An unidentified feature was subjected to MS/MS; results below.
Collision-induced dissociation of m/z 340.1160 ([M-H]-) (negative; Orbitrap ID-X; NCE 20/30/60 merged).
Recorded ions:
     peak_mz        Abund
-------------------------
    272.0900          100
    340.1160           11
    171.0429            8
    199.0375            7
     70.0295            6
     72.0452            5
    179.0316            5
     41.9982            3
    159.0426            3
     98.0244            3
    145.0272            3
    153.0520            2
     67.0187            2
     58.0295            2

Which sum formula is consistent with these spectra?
C17H18F3NO3
In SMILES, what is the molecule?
CC(O)(CNC(=O)CCc1ccc(C(F)(F)F)cc1)c1ccco1
